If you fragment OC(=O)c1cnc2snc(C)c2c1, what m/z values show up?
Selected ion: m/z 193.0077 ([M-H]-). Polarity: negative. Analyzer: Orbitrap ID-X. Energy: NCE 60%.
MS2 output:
x 50.0032 intensity 28; x 56.9800 intensity 31; x 76.0187 intensity 24; x 81.9752 intensity 1000; x 123.0017 intensity 108; x 149.0173 intensity 73
